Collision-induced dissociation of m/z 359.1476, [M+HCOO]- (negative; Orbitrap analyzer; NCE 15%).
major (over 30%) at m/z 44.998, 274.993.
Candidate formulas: C12H27O7P (-0.1 ppm), C15H18N6O2 (+0.9 ppm), C9H24Cl2N8 (-2.2 ppm), C20H20F2O (+3.7 ppm); 19 CHNOPSFCl formulas within 5 ppm. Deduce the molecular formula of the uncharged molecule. C15H18N6O2. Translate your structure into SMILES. C(N)(=O)c1ccc(N2CCN(C(=O)c3cnnn3C)CC2)cc1.
